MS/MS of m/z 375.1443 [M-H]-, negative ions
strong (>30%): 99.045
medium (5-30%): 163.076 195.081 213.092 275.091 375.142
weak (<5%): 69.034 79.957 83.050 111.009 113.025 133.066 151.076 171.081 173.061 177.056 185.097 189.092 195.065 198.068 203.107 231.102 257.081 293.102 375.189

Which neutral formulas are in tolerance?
C15H25ClN4O5 (+0.6 ppm), C20H24O7 (-1.7 ppm), C11H26FN4O7P (-2.0 ppm), C16H32Cl2FO2P (+3.9 ppm), C19H22F2N4S (-4.6 ppm); 56 CHNOPSFCl formulas within 5 ppm
Empirical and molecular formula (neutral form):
C20H24O7
Molecule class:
Fatty acid esters
Top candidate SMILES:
C=C1C(=O)CC2OC2(C)CC2OC(=O)C(=C)C2C(O)C1OC(=O)C(C)=CC
Which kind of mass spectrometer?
Orbitrap ID-X
Which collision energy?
merged NCE 20/30/60
